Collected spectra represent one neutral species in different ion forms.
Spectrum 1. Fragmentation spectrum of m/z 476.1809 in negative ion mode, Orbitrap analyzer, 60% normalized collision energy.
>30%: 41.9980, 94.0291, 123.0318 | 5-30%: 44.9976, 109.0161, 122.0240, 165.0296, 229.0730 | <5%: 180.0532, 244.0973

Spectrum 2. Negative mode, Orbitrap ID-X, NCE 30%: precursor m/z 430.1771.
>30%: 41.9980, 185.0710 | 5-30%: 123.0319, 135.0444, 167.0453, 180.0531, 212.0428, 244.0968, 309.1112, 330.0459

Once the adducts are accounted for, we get 431.1827 from 476.1809 as [M+HCOO]-, 431.1844 from 430.1771 as [M-H]-.
{"formula": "C25H25N3O4", "fragments": "from the [M-H]- precursor, 244.0968 C14H14NO3-; 185.0710 C11H9N2O-; 180.0531 C8H8N2O3-; 167.0453 C7H7N2O3-; 41.9980 CNO-", "smiles": "c12ccccc1[nH]cc2CCNC(=O)c1cc(=O)c(OCc2cccc(OC)c2)cn1C"}
